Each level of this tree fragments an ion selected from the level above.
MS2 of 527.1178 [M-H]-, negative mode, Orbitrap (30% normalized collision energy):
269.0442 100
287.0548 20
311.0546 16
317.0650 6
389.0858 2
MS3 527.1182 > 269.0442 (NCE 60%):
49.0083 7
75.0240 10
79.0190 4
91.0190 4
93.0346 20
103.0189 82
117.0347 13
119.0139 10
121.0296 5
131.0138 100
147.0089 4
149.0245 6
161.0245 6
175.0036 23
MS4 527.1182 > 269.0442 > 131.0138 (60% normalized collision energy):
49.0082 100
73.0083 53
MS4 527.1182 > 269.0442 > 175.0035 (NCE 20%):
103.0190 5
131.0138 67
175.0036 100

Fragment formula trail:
C26H23O12- -(C11H14O7)-> C15H9O5- -(C7H6O3)-> C8H3O2-
{"formula": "C26H24O12", "smiles": "c1cc(O)ccc1C(=O)c1c(O)cc(O)c(C2OC(CO)C(O)C(O)C2OC(=O)c2ccc(O)cc2)c1O"}
